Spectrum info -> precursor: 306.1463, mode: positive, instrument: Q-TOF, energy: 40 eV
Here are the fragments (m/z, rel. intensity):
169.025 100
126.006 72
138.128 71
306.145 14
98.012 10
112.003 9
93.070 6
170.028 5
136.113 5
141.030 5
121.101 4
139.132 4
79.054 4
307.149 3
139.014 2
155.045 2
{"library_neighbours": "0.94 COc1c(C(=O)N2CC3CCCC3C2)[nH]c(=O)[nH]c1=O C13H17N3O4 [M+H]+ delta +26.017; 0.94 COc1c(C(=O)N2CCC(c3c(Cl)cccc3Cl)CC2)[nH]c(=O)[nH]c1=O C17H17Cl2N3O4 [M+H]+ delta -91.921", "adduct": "[M+H]+", "candidate_formulas": "C15H19N3O4 (+4.8 ppm), C10H20ClN7O2 (+7.6 ppm), C12H20F5NO2 (-7.9 ppm), C20H19NO2 (-8.4 ppm), C12H21ClFN5O (-9.3 ppm); 28 CHNOPSFCl formulas within 10 ppm", "formula": "C15H19N3O4", "rdbe": "8", "groups": "amide, methoxy, pyrrolidine, pyrimidine", "smiles": "COc1c(C(=O)N2CC3C4CCC(C4)C3C2)[nH]c(=O)[nH]c1=O", "name": "6-{4-azatricyclo[5.2.1.0,2,6]decane-4-carbonyl}-5-methoxy-1,2,3,4-tetrahydropyrimidine-2,4-dione"}
